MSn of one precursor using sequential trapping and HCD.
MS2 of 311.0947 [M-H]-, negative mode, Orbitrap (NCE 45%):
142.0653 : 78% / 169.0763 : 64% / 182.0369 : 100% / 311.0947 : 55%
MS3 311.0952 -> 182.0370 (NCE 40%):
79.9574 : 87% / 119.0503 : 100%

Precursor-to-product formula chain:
C18H16ClN2O- -(C9H7N)-> C9H9ClNO-
Which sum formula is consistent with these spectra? C18H17ClN2O. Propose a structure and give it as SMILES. c1cc2cc[nH]c2cc1CCC(=O)NCc1cccc(Cl)c1. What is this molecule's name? N-[(3-CHLOROPHENYL)METHYL]-3-(1H-INDOL-6-YL)PROPANAMIDE.
